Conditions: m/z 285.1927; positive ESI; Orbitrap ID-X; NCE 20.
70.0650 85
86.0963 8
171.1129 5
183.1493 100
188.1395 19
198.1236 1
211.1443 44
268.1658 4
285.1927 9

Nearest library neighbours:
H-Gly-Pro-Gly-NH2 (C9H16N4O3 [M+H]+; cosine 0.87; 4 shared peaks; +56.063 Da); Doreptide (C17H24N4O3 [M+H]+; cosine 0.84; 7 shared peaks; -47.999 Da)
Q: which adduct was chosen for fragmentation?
[M+H]+
Which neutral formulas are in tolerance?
C10H25FN4O4 (-2.0 ppm), C13H24N4O3 (+2.1 ppm), C11H26F2N4S (+2.8 ppm)
Which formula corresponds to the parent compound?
C13H24N4O3
Main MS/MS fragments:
211.1443 C11H19N2O2+; 188.1395 C8H18N3O2+; 183.1493 C10H19N2O+; 86.0963 C5H12N+; 70.0650 C4H8N+
What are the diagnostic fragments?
86.0963 = leucine/isoleucine immonium, 70.0650 = pyrrolinium (proline/pyrrolidine immonium)
What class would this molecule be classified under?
Amino acids, peptides, and analogues
Moieties:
amide; secondary amine; pyrrolidine
Assigned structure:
CC(C)CC(NC(=O)C1CCCN1)C(=O)NCC(N)=O
Identify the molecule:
Melanostatin
Which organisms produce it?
Streptomyces clavifer
